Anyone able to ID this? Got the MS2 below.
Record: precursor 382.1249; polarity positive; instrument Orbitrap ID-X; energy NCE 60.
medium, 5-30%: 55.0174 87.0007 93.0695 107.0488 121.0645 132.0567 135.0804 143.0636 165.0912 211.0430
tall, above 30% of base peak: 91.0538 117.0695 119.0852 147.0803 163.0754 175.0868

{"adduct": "[M+H]+", "neutral_mass": "381.1181", "fragments": "147.0803 C10H11O+, 119.0852 C9H11+, 91.0538 C7H7+", "formula": "C17H23N3O3S2", "groups": "sulfonamide, benzene ring", "smiles": "CC1(C)Cc2cc(S(=O)(=O)NCc3nnc(C(C)(C)C)s3)ccc2O1"}
